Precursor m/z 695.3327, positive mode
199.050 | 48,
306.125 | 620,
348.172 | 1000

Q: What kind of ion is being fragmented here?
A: [2M+H]+
Q: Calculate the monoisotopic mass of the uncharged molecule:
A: 347.1634
Q: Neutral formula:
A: C21H21N3O2
Q: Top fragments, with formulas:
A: 348.172 C21H22N3O2+, 306.125 C18H16N3O2+, 199.050 C11H7N2O2+
Q: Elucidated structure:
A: Cc1cccc(C(C)C)c1NC(=O)c1cccc(Oc2cnccn2)c1
Q: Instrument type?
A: Bruker timsTOF Pro 2
Q: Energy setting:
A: 40 eV
Q: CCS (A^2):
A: 262.5
